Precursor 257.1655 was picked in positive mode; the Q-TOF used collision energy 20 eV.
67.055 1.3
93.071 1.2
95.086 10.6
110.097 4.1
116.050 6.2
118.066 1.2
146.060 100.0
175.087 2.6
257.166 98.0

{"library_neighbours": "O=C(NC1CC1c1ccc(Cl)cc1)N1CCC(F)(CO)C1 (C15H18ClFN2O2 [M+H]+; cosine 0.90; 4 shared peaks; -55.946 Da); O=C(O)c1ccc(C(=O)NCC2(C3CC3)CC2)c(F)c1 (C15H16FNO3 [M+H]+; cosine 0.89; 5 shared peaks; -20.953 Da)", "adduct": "[M+H]+", "neutral_mass": "256.1576", "candidate_formulas": "C16H20N2O (+2.6 ppm), C6H18F2N8O (+4.1 ppm), C15H25ClO (-4.6 ppm), C11H20F4N2 (+7.7 ppm), C9H17FN8 (+8.6 ppm); 10 CHNOPSFCl formulas within 10 ppm", "formula": "C16H20N2O", "smiles": "COc1cc(C#N)ccc1CN1CCCC1C1CC1"}
